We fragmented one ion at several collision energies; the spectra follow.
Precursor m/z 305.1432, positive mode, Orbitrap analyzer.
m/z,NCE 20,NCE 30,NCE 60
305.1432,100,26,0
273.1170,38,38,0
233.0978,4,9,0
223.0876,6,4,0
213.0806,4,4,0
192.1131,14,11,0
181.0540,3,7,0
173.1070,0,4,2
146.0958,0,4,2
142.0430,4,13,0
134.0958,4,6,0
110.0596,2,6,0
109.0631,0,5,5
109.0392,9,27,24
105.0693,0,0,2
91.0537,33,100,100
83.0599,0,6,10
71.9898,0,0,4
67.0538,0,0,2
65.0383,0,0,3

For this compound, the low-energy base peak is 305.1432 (C15H21N4OS+) and the high-energy base peak is 91.0537 (C7H7+).
ADDUCT: [M+H]+
FORMULA: C15H20N4OS
SMILES: COCc1nsc(N2CCN(Cc3ccccc3)CC2)n1
NAME: 1-benzyl-4-[3-(methoxymethyl)-1,2,4-thiadiazol-5-yl]piperazine
